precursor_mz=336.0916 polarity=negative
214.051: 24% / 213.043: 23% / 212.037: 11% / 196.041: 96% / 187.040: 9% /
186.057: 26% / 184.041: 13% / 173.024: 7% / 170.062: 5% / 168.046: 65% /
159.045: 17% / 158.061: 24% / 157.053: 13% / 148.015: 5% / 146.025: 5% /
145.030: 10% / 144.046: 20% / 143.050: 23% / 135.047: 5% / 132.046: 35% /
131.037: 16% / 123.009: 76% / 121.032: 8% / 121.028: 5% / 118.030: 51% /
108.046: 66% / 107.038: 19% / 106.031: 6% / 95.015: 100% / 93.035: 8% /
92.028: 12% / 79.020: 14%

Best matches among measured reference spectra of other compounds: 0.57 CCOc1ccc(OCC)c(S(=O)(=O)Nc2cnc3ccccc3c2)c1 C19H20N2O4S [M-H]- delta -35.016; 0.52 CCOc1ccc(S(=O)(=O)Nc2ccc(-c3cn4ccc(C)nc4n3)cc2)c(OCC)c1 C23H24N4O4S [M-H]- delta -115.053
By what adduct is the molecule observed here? [M-H]-
Computed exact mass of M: 337.0984
Molecular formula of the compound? C16H19NO5S
Structure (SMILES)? CCOc1ccc(OCC)c(S(=O)(=O)Nc2cccc(O)c2)c1
Instrument: Bruker timsTOF Pro 2
Energy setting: 60 eV
Collision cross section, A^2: 176.5
